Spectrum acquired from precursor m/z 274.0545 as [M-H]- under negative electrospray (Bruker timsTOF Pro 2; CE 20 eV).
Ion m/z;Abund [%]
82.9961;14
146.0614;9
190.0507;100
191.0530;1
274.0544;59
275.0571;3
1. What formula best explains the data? C14H13NO3S
2. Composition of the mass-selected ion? C14H12NO3S-
3. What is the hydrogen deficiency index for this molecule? 9
4. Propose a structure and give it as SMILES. O=C(O)CCc1ccc(NC(=O)c2cccs2)cc1
5. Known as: 3-[4-(thiophene-2-amido)phenyl]propanoic acid
